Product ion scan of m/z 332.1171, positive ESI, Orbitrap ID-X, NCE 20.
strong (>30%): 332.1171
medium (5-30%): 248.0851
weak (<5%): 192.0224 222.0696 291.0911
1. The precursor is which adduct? [M+H]+
2. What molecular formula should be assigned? C15H17N5O2S
3. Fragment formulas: 248.0851 C12H14N3OS+
4. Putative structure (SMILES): COC1CC(c2nnc(C)o2)N(c2ncnc3sc(C)cc23)C1
